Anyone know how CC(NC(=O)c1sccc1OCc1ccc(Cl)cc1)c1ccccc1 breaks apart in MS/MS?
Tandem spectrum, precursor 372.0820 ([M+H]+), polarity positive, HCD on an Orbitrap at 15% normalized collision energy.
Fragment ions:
large: 105.0697 [C8H9+] 125.0151 [C7H6Cl+]. medium: 225.0141 [C11H10ClOS+]. small: 268.0200 [C12H11ClNO2S+].
